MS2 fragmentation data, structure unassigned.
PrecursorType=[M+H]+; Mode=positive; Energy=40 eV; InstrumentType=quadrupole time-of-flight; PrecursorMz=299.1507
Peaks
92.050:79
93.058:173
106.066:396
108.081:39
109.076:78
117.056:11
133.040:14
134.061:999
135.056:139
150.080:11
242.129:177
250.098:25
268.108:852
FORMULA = C16H18N4O2
SMILES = c1ccc(CCC(=O)Nc2ccc(NC(=O)NC)cc2)cn1
